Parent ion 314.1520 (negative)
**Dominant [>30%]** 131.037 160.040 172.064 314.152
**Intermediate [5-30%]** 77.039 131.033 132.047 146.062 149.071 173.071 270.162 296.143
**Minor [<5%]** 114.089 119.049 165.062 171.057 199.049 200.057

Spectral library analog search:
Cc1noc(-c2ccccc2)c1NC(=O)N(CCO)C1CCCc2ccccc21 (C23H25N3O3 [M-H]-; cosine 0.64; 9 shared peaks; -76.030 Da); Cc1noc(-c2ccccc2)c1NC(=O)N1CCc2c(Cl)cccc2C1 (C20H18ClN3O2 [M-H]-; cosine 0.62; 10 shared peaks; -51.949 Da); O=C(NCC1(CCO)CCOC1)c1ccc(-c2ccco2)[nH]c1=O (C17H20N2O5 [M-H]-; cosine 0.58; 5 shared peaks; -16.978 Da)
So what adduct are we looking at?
[M-H]-
Formulas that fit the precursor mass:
C10H27ClN5O2P (+0.6 ppm), C17H21N3O3 (+3.1 ppm), C17H24ClF2N (+8.7 ppm); 33 CHNOPSFCl formulas within 10 ppm
Candidate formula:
C17H21N3O3
Which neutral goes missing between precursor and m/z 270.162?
CO2
Please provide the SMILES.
Cc1noc(-c2ccccc2)c1NC(=O)N1CC(C)CC(O)C1
Instrument:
Bruker timsTOF Pro 2
CE:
20/40/60 eV combined
Collision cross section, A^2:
185.3
